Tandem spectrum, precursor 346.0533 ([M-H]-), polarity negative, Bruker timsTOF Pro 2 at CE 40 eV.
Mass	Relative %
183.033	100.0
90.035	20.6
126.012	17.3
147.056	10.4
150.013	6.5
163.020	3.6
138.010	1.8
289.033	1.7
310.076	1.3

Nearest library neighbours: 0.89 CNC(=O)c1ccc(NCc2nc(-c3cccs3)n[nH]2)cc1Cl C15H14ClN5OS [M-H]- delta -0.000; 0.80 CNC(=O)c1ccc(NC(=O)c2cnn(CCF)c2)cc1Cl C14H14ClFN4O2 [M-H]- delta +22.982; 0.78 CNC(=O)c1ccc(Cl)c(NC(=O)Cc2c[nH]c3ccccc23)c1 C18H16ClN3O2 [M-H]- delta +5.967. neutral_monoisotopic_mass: 347.0608. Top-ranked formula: C15H14ClN5OS. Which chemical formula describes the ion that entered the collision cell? C15H13ClN5OS-. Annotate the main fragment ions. 183.033 C8H8ClN2O-; 150.013 C6H4N3S-; 147.056 C8H7N2O-; 126.012 C6H5ClN-; 90.035 C6H4N-. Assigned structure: CNC(=O)c1ccc(Cl)c(NCc2nc(-c3cccs3)n[nH]2)c1.
